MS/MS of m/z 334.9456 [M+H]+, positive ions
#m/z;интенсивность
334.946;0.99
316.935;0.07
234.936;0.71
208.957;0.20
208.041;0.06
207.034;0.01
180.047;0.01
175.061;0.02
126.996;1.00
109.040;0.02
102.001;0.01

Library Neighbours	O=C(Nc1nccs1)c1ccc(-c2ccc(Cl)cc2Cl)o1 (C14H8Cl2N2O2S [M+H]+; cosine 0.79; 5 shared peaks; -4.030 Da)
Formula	C8H7IN4OS
Rdbe	7
Smiles	O=C(Nc1nccs1)c1c(I)cnn1C
Name	4-iodo-1-methyl-N-(1,3-thiazol-2-yl)-1H-pyrazole-5-carboxamide
Instrument	Orbitrap ID-X
Collision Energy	NCE 20
